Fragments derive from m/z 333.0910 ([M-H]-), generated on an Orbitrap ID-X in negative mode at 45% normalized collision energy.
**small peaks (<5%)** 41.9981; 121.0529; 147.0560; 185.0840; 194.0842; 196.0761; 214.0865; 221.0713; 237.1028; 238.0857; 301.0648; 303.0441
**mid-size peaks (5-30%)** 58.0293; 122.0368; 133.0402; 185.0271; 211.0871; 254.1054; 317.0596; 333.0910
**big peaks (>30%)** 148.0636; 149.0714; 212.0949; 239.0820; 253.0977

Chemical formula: C16H18N2O4S. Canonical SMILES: COc1ccc(C)cc1S(=O)(=O)Nc1ccc(NC(C)=O)cc1.
